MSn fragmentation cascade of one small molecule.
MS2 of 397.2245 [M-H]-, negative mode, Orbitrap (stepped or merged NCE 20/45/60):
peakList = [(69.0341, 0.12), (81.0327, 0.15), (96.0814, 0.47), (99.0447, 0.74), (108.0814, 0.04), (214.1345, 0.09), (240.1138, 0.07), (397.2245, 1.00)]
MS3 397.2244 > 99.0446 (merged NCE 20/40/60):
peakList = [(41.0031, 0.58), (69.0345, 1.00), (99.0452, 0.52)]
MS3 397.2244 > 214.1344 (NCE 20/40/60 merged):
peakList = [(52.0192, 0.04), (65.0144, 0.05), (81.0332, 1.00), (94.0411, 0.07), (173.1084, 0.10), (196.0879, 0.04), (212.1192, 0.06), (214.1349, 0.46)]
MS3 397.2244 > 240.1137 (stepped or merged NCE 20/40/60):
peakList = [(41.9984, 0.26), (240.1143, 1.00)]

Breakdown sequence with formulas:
C22H29N4O3- -(C17H22N4O)-> C5H7O2-
C22H29N4O3- -(C9H13NO3)-> C13H16N3-
C22H29N4O3- -(C8H15NO2)-> C14H14N3O-
1. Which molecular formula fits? C22H30N4O3
2. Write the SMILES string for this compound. CC(C)c1ccc(Cn2nccc2NC(=O)N2CCOC3(CCCOC3)C2)cc1
